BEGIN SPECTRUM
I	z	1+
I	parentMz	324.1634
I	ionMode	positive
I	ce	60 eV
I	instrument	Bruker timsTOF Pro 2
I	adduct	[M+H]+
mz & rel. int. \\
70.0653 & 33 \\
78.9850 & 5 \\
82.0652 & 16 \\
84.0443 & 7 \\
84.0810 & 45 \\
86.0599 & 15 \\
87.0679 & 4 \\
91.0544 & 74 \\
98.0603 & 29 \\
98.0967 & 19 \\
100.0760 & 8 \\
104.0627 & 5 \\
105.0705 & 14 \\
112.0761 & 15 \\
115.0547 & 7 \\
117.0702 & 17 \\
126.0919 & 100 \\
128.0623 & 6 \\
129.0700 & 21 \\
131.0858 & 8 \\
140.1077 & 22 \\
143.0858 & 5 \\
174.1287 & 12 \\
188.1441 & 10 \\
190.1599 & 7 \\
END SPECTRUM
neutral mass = 323.1555
precursor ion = C17H26NO3S+
fragments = 126.0919 C7H12NO+, 91.0544 C7H7+, 84.0810 C5H10N+
diagnostic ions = 91.0544 = benzyl/tropylium; 84.0810 = tetrahydropyridinium (piperidine type)
formula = C17H25NO3S
rdbe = 6
groups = amide; sulfone; benzene ring; piperidine
smiles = CC(C(=O)N1CCC(CCc2ccccc2)CC1)S(C)(=O)=O
